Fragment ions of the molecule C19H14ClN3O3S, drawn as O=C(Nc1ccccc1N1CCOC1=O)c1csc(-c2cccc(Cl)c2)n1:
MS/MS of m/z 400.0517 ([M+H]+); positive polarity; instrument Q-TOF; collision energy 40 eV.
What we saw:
| Mass | Int. |
| --- | --- |
| 338.0524 | 9 |
| 239.9885 | 7 |
| 221.9782 | 100 |
| 201.0487 | 2 |
| 193.9833 | 20 |
| 161.0717 | 8 |
| 150.0110 | 2 |
| 119.0609 | 5 |
